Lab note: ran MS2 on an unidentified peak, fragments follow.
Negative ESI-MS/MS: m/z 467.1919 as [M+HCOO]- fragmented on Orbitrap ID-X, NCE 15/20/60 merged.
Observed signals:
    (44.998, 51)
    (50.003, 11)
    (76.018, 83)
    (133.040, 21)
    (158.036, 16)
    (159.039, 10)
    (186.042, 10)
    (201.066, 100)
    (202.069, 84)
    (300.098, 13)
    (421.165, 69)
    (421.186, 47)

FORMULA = C23H26N4O4
SMILES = COc1ccc(-n2c(=O)n(C)c(=O)c3cc(C(=O)NC4CCCCCC4)cnc32)cc1
NAME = N-CYCLOHEPTYL-1-(4-METHOXYPHENYL)-3-METHYL-2,4-DIOXO-1H,2H,3H,4H-PYRIDO[2,3-D]PYRIMIDINE-6-CARBOXAMIDE
